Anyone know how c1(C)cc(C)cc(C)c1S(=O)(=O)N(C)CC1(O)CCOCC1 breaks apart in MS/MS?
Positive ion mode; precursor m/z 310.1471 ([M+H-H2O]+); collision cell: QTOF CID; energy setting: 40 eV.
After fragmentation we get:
91.055 257
97.065 156 C6H9O+
119.086 999 C9H11+
123.008 109
170.975 148
